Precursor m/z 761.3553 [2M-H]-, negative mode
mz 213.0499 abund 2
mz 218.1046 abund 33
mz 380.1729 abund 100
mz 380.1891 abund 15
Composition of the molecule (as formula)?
C20H23N5O3
Fragment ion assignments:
380.1729 C20H22N5O3-, 218.1046 C10H12N5O-
Substructure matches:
amide; methoxy; benzene ring; pyrazole
Translate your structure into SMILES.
COc1ccc2c(c1)OCC(NC(=O)c1cc(-c3c(C)nn(C)c3C)n[nH]1)C2
Instrument:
Bruker timsTOF Pro 2
Energy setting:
40 eV
CCS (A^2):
275.3
